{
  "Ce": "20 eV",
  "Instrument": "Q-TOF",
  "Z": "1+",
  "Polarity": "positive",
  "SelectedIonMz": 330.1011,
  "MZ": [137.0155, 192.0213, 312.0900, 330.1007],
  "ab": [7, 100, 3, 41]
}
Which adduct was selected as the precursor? [M+H]+. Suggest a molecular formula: C17H16ClN3O2. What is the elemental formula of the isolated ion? C17H17ClN3O2+. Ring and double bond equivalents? 11. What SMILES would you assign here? Clc1cccc(-c2cnc(Cn3ncc4c3CC(O)CC4)o2)c1.
